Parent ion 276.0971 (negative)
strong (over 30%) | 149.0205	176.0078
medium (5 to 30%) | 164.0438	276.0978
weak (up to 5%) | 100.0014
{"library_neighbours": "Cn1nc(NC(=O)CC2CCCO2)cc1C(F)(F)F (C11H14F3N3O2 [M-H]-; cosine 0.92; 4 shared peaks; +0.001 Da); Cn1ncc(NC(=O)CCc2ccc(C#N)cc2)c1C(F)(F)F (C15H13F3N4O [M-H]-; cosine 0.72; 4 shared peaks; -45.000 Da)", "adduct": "[M-H]-", "candidate_formulas": "C11H14F3N3O2 (+2.0 ppm), C14H13F2N3O (+6.2 ppm), C13H21ClFNS (-8.5 ppm); 18 CHNOPSFCl formulas within 10 ppm", "formula": "C11H14F3N3O2", "fragments": "176.0078 C5HF3N3O-; 164.0438 C5H5F3N3-", "smiles": "C(F)(F)(F)c1cc(NC(=O)C2CCOCC2)nn1C", "instrument": "Bruker timsTOF Pro 2", "collision_energy": "40 eV", "ccs": "161.9"}
